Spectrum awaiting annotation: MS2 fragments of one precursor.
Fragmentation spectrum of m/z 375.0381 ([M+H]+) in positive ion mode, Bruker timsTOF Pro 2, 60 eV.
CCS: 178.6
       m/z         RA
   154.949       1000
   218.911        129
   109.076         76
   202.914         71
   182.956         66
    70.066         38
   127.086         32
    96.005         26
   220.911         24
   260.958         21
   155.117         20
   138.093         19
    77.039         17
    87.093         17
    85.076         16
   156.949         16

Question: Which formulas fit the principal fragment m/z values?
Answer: 218.911 C6H4BrO2S+, 202.914 C6H4BrOS+, 154.949 C6H4Br+, 109.076 C6H9N2+, 70.066 C4H8N+
Question: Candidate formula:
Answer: C14H19BrN2O3S
Question: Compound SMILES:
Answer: NC1CCN(C(=O)CCCS(=O)(=O)c2ccc(Br)cc2)C1
